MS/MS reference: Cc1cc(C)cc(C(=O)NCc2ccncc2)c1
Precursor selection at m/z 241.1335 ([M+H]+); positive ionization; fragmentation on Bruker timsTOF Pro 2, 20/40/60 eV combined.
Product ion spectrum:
+++ (30-100%): 241.1343 [C15H17N2O+], 105.0702 [C8H9+], 133.0654 [C9H9O+]
++ (5-30%): 77.0386 [C6H5+], 79.0542, 103.0545 [C8H7+], 80.0496 [C5H6N+]
+ (0-5%): 93.0575 [C6H7N+], 107.0608 [C6H7N2+]
